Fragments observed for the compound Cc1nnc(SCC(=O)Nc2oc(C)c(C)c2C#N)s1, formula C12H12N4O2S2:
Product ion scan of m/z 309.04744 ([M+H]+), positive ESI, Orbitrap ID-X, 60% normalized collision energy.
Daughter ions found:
43.01760 <38> <C2H3O+>
69.04427 <100>
135.05479 <50> <C7H7N2O+>
136.02107 <55> <C7H6NS+>
164.01596 <38> <C8H6NOS+>
222.99918 <39>
264.02594 <58> <C11H10N3OS2+>
